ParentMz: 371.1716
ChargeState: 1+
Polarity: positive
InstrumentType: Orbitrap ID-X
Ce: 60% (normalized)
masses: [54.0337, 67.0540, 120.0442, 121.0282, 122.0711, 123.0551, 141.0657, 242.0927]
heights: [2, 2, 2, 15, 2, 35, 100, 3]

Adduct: [M+H]+
Give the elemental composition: C19H22N4O4
What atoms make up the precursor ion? C19H23N4O4+
What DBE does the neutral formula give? 11
Groups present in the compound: carboxylic acid, amide, benzene ring, piperidine, pyrazole
What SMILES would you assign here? Cc1cc(C(=O)Nc2ccc(C(=O)N3CCC(C(=O)O)CC3)cc2)nn1C
